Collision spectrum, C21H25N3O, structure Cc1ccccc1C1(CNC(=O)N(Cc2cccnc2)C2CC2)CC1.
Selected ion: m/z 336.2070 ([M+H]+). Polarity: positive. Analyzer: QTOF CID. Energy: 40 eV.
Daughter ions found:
```
92.050/100;
94.066/35;
105.071/5;
106.066/12;
107.061/5;
108.069/5;
115.055/11;
117.058/12;
117.071/42;
119.061/7;
120.069/5;
120.081/8;
121.077/8;
132.081/32;
145.102/10;
147.093/6;
149.108/92;
175.087/21;
336.208/10
```
CCS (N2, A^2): 177.4
